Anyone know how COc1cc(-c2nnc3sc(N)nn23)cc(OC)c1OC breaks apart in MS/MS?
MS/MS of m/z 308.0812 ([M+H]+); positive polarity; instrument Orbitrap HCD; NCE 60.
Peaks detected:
59.9899:100 178.0495:48 132.0439:32 194.0808:28 148.0388:21 133.0518:20 247.0520:18 193.0730:15 205.0302:14 218.0494:13 274.0394:13 292.0499:13 160.0388:8 150.0545:8 251.0357:6 246.0442:6
